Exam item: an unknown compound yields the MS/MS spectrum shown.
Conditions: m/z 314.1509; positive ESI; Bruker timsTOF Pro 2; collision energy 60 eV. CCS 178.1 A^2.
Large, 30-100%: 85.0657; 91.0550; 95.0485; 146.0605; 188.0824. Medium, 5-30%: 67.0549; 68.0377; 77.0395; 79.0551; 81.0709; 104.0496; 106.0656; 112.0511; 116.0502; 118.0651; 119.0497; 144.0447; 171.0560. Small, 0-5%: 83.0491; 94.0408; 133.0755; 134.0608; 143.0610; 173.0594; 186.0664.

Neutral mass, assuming [M+H]+: 314.1509 - 1.0073 = 313.1436 Da.
The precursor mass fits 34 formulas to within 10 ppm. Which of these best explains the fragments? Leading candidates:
C10H19N9OS +0.9 ppm, 92%
C17H19N3O3 +3.1 ppm, 99%
C11H20N7O2P +6.4 ppm, 93%
C10H16FN9O2 +8.1 ppm, 92%
C12H17F2N7O -8.4 ppm, 92%
The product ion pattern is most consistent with C17H19N3O3 (mass error +3.1 ppm, RDBE 10).
Consistent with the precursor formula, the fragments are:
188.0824 C10H10N3O+, loss of C7H10O2
171.0560 C10H7N2O+, loss of C7H13NO2
95.0485 C6H7O+, loss of C11H13N3O2
91.0550 C7H7+, loss of C10H13N3O3
85.0657 C5H9O+, loss of C12H11N3O2
77.0395 C6H5+, loss of C11H15N3O3; phenyl
67.0549 C5H7+, loss of C12H13N3O3
Likely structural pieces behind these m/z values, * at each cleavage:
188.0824 *Nc1ncc(Oc2ccccc2)cn1
171.0560 *c1ncc(Oc2ccccc2)cn1
95.0485 *Oc1ccccc1
85.0657 *C1CCCCO1
Compound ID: 2-(oxan-2-yl)-N-(5-phenoxypyrimidin-2-yl)acetamide; molecular formula C17H19N3O3; SMILES O=C(CC1CCCCO1)Nc1ncc(Oc2ccccc2)cn1
